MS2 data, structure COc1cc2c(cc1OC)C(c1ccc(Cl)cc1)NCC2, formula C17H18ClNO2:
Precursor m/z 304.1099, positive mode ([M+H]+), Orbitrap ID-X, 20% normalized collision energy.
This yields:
125.0153  356 [C7H6Cl+] / 165.0911  91 [C10H13O2+] / 179.0944  114 [C10H13NO2+] / 192.1022  52 [C11H14NO2+] / 256.0652  33 [C16H13ClO+] / 275.0838  62 [C16H16ClO2+] / 287.0839  365 [C17H16ClO2+] / 304.1103  1000 [C17H19ClNO2+]
